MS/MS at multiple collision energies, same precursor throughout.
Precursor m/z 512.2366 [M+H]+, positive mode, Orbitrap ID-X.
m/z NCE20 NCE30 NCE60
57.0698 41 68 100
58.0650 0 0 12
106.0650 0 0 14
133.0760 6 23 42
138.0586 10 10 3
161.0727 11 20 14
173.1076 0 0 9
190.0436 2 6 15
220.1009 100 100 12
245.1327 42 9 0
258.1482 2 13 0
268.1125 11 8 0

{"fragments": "58.0650 C3H8N+; 57.0698 C4H9+", "formula": "C23H37N5O4S2", "class": "Benzenoids / Benzene and substituted derivatives", "smiles": "N(C(=O)C(C)(C)C)C1=NN(C(=O)C(C)(C)C)C(CNS(=O)(=O)CCNCC)(c2ccccc2)S1", "name": "Litronesib"}
